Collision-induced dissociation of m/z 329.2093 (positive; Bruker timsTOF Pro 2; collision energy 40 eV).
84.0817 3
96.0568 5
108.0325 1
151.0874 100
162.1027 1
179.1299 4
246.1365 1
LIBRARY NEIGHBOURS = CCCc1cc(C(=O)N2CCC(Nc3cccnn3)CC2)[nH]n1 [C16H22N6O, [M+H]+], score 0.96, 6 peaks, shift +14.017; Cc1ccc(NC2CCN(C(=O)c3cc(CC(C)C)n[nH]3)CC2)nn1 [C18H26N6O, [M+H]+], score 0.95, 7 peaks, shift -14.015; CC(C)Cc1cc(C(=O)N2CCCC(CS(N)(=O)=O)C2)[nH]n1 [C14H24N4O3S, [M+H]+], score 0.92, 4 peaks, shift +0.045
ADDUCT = [M+H]+
NEUTRAL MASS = 328.2012
FORMULA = C17H24N6O
DIAGNOSTIC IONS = 84.0817 = tetrahydropyridinium (piperidine type)
SMILES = CC(C)Cc1cc(C(=O)N2CCC(Nc3cccnn3)CC2)[nH]n1
